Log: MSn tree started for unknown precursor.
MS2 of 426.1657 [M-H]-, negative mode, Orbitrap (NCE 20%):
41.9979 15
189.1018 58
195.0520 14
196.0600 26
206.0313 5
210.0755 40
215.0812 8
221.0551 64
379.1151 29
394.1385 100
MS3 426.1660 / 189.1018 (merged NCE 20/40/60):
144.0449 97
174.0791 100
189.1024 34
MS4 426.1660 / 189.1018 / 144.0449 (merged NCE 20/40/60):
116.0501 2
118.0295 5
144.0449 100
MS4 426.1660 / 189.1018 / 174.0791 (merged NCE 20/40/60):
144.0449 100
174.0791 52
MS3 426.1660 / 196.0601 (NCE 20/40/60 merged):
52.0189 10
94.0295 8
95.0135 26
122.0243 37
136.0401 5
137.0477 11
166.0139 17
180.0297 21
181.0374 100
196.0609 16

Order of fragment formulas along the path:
C22H24N3O6-, minus C13H14N2O2 gives C9H10NO4-
- Suggest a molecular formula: C22H25N3O6
- Molecule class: Benzoic acids and derivatives
- Enter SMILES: COC(=O)c1cc(OC)c(OC)cc1NC(=O)NCCc1c[nH]c2ccc(OC)cc12
